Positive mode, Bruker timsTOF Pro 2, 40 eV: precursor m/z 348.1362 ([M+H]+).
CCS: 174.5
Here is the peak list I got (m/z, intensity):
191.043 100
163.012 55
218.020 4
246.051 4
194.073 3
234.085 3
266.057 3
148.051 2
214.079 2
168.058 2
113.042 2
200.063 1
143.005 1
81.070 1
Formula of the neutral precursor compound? C15H20F3N3OS. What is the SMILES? c1(C(=O)N2CCSC3CCCCC32)cn(CC)nc1C(F)(F)F.
